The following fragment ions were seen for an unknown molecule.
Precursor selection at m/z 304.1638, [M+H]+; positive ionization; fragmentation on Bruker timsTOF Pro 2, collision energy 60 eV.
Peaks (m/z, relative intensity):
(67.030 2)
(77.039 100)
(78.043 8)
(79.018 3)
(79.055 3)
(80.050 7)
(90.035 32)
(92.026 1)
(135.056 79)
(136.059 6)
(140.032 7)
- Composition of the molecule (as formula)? C14H20F3N3O
- 2D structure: FC(F)(F)CN(C)C(=O)c1cc(C2CC2)n(C(C)(C)C)n1
